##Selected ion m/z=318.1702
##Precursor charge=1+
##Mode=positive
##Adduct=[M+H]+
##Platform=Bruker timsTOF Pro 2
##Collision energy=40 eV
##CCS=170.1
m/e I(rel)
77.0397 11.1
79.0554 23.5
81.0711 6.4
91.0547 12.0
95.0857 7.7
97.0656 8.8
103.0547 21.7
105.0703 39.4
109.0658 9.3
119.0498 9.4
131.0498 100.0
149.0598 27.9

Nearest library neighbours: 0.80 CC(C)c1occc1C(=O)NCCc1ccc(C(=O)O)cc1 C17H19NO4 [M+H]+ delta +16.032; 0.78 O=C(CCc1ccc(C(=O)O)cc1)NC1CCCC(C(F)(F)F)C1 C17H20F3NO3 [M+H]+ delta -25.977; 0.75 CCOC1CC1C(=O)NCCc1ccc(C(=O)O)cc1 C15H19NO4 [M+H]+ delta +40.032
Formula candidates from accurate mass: C18H23NO4 (+0.7 ppm), C12H24N5O3P (+3.9 ppm), C19H24FNS (+5.0 ppm); 27 CHNOPSFCl formulas within 10 ppm
Identify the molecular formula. C18H23NO4
What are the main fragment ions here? 149.0598 C9H9O2+; 131.0498 C9H7O+; 105.0703 C8H9+
Any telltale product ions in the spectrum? 91.0547 = benzyl/tropylium; 77.0397 = phenyl
Unsaturation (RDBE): 8
Write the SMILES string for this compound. O=C(O)c1ccc(CCNC(=O)C2CC2C2CCOCC2)cc1
Common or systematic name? rac-4-(2-{[(1R,2S)-2-(oxan-4-yl)cyclopropyl]formamido}ethyl)benzoic acid
